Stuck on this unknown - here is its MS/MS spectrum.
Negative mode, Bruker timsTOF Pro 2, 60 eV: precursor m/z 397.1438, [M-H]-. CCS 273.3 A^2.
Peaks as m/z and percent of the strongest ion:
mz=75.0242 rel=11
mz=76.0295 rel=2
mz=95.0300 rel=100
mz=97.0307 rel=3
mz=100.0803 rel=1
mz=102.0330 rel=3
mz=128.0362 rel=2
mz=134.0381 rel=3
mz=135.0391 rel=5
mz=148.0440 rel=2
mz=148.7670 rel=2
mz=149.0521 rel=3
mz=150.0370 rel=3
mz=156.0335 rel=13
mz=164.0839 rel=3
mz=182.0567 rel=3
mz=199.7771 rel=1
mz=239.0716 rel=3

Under [M-H]-, neutral M equals 397.1438 + 1.0073 = 398.1511 Da.
141 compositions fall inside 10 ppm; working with C19H19FN6O3 (+2.0 ppm; RDBE 13).
Fragment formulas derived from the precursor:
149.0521 C8H6FN2-, loss of C11H12N4O3
95.0300 C6H4F-, loss of C13H14N6O3
75.0242 C6H3-, loss of C13H15FN6O3
The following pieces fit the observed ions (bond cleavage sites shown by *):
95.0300 *c1ccccc1F
75.0242 *c1ccccc1*
Confirmed: O=C(NC1CCCN(c2cnn(C)c2)C1=O)c1nn(-c2ccccc2F)cc1O (C19H19FN6O3).
